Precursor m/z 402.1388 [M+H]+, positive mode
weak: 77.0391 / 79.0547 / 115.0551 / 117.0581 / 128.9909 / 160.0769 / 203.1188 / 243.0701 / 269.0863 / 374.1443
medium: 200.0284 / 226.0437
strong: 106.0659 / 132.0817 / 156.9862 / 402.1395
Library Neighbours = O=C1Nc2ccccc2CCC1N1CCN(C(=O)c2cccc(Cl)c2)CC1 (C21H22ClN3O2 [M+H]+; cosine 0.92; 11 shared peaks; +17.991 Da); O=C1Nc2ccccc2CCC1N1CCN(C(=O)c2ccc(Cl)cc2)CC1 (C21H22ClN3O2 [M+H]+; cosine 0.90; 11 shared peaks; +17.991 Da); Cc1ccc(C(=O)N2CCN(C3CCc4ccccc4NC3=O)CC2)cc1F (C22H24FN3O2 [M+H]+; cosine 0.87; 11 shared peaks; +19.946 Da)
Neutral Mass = 401.1306
Formula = C21H21ClFN3O2
Smiles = O=C1Nc2ccccc2CCC1N1CCN(C(=O)c2c(F)cccc2Cl)CC1
Instrument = Bruker timsTOF Pro 2
Collision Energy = stepped 20/40/60 eV
Ccs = 195.1
